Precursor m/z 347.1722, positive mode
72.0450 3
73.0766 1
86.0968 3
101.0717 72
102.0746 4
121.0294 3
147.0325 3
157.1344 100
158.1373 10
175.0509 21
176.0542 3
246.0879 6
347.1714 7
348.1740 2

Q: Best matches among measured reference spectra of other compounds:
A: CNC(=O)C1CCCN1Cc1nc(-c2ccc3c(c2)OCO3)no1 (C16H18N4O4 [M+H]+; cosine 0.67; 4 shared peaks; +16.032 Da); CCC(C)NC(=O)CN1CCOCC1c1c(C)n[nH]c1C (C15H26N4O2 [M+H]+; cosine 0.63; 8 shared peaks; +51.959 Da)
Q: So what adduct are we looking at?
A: [M+H]+
Q: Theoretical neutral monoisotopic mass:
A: 346.1641
Q: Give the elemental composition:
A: C17H22N4O4
Q: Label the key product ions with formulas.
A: 175.0509 C9H7N2O2+, 157.1344 C8H17N2O+, 101.0717 C4H9N2O+
Q: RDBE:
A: 9
Q: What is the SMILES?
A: c1(-c2noc(CN(C)CC(=O)NC(C)(C)C)n2)ccc2c(c1)OCO2
Q: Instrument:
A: Bruker timsTOF Pro 2
Q: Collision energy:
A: 20/40/60 eV combined
Q: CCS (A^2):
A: 185.9
